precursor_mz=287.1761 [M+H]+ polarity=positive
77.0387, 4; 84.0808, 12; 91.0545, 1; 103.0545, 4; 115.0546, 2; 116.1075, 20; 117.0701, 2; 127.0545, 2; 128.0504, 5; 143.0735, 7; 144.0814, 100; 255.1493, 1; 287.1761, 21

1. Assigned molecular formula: C17H22N2O2
2. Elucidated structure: COC1CCCN(C(=O)Cc2cn(C)c3ccccc23)C1
3. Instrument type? Bruker timsTOF Pro 2
4. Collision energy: 20/40/60 eV combined
5. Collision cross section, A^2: 166.9
